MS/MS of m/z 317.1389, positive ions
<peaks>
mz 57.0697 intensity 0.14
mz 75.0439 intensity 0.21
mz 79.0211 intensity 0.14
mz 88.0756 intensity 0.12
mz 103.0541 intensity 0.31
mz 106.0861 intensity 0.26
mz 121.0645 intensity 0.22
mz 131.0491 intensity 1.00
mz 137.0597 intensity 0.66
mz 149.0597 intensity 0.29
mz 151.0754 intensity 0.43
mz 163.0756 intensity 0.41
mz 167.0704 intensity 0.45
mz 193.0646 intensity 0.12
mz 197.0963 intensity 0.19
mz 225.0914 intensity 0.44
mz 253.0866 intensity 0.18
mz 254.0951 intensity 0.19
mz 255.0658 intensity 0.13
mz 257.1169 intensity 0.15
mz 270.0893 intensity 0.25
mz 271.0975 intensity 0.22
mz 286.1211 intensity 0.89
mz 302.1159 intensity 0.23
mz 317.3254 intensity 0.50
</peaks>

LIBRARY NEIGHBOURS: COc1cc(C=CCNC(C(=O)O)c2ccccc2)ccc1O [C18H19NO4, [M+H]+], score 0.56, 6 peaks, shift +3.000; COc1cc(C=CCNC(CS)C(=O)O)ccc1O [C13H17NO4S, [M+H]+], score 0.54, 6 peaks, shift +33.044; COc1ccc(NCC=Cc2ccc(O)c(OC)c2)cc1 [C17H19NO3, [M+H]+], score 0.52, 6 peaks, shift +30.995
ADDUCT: [M+H]+
NEUTRAL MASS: 316.1311
FORMULA: C18H20O5
FRAGMENTS: 286.1211 C17H18O4+; 225.0914 C15H13O2+; 167.0704 C9H11O3+; 163.0756 C10H11O2+; 151.0754 C9H11O2+; 137.0597 C8H9O2+; 131.0491 C9H7O+; 103.0541 C8H7+
RDBE: 9
NP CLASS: Shikimates and Phenylpropanoids; Stilbenoids; Monomeric stilbenes
SMILES: COc1ccc(C=Cc2cc(OC)c(OC)c(OC)c2)cc1O
NAME: Combretastatin A4
REPORTED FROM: Combretum erythrophyllum
INSTRUMENT: Orbitrap ID-X
COLLISION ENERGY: NCE 30%
